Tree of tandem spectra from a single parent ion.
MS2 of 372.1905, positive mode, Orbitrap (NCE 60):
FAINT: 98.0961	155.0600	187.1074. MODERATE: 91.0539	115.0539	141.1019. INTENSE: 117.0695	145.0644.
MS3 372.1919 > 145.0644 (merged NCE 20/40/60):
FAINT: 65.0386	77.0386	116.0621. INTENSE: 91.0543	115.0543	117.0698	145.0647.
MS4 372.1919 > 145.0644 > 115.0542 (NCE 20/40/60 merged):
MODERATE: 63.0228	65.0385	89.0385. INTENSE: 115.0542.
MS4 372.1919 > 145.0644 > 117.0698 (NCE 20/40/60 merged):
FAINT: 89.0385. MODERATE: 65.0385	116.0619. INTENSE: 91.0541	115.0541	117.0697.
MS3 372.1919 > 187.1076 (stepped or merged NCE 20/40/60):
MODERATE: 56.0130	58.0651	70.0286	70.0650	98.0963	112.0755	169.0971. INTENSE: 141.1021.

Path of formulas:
C20H26N3O4+ -(C10H17N3O3)-> C10H9O+ -(CH2O)-> C9H7+
C20H26N3O4+ -(C10H17N3O3)-> C10H9O+ -(CO)-> C9H9+
{"adduct": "[M+H]+", "formula": "C20H25N3O4", "smiles": "CCC1(CC)NC(=O)N(CC(=O)N(C)C(C)c2cc3ccccc3o2)C1=O"}
